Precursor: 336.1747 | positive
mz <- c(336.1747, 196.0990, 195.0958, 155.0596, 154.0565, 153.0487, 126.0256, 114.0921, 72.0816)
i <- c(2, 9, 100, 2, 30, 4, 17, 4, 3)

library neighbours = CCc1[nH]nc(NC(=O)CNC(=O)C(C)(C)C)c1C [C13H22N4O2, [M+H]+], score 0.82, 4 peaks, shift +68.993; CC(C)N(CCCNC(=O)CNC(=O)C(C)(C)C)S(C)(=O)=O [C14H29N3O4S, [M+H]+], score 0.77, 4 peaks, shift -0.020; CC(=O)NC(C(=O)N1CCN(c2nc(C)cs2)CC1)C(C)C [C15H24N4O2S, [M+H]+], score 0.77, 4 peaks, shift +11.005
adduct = [M+H]+
neutral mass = 335.1667
formula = C17H25N3O2S
fragments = 195.0958 C10H15N2S+; 154.0565 C7H10N2S+; 114.0921 C6H12NO+
diagnostic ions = 72.0816 = valine immonium
smiles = C(=O)(C(NC(C)=O)C(C)C)N(CC=C)c1nc2c(s1)CCCC2
instrument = Bruker timsTOF Pro 2
collision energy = stepped 20/40/60 eV
ccs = 177.4
